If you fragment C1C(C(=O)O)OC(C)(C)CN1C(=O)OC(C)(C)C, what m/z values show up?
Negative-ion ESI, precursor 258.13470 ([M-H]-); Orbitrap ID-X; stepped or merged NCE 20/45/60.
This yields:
258.13467 | 100 C12H20NO5-; 57.03399 | 24 C3H5O-; 73.06525 | 20 C4H9O-; 43.01840 | 14 C2H3O-; 158.08149 | 12 C7H12NO3-; 41.00275 | 7 C2HO-
